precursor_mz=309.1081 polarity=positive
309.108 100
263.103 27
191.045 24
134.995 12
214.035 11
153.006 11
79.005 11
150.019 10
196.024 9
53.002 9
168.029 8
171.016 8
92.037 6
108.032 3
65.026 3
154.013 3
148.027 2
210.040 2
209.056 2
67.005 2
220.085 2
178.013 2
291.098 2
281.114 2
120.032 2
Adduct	[M+H]+
Neutral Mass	308.1008
Candidate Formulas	C14H16N2O6 (0.0 ppm), C12H18F2N2O3S (+0.7 ppm), C14H22ClFO2S (-1.6 ppm), C15H20N2OS2 (-2.9 ppm), C9H19F3N2O4S (-3.0 ppm); 26 CHNOPSFCl formulas within 5 ppm
Formula	C14H16N2O6
Smiles	COc1c2n(cc(C(=O)O)c1=O)CC1OCCC(C)N1C2=O
Instrument	Orbitrap ID-X, MSn scans merged into one pseudo-MS2
Collision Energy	NCE 20/40/60 merged
